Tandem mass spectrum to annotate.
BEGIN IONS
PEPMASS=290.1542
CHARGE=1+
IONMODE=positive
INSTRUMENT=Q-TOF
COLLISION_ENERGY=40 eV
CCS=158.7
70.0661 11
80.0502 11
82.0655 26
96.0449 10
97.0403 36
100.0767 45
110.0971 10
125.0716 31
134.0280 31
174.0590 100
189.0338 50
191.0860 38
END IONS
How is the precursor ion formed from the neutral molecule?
[M+H]+
Which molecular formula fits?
C12H23N3O3S
Identify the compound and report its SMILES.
CC(C)N(C)C(=O)N1CCC(N2CCCS2(=O)=O)C1
